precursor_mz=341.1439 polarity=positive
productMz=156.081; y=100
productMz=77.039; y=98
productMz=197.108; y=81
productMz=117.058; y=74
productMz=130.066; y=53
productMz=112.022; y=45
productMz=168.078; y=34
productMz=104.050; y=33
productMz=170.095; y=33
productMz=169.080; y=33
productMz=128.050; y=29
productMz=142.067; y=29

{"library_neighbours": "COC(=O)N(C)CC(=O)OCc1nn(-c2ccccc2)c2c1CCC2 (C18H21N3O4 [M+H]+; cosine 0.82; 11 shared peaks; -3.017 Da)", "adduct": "[M+H]+", "neutral_mass": "340.1358", "formula": "C18H20N4OS", "diagnostic_ions": "77.039 = phenyl", "rdbe": "11", "smiles": "C1CCc2c(CSC(C)c3nnc(C)o3)nn(-c3ccccc3)c21", "name": "2-methyl-5-{1-[({1-phenyl-1H,4H,5H,6H-cyclopenta[c]pyrazol-3-yl}methyl)sulfanyl]ethyl}-1,3,4-oxadiazole", "instrument": "Bruker timsTOF Pro 2", "collision_energy": "60 eV", "ccs": "180.9"}
